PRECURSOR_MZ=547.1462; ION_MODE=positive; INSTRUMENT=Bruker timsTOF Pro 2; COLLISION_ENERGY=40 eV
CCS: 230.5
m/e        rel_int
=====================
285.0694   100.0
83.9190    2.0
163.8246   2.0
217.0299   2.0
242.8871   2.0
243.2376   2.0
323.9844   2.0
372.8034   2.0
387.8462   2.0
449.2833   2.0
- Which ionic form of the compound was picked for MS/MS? [2M+Na]+
- Write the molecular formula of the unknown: C13H14N2O2S
- Write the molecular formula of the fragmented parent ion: C26H28N4NaO4S2+
- Groups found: sulfonamide, benzene ring, pyridine
- Elucidated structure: Cc1ccc(S(=O)(=O)Nc2ccccn2)cc1C
